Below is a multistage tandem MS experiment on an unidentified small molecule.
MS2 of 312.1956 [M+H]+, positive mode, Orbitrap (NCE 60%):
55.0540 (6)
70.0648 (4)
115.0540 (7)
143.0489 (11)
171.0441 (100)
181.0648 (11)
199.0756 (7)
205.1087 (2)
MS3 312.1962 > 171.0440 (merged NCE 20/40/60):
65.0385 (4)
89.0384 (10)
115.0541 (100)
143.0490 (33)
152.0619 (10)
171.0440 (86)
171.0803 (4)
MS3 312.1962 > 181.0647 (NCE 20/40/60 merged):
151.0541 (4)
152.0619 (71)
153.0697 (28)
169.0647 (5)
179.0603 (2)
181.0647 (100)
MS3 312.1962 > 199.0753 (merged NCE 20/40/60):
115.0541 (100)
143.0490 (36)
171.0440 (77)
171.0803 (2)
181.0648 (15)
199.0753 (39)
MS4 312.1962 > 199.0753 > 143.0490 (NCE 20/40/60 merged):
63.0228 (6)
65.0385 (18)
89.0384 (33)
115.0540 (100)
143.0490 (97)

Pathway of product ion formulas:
C20H26NO2+ -(C9H19N)-> C11H7O2+
C20H26NO2+ -(C7H17NO)-> C13H9O+
C20H26NO2+ -(C7H15N)-> C13H11O2+ -(C3H4O)-> C10H7O+
Formula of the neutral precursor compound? C20H25NO2
What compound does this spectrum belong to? N-cycloheptyl-2-ethoxy-1-naphthamide
Proposed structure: CCOc1ccc2ccccc2c1C(=O)NC1CCCCCC1
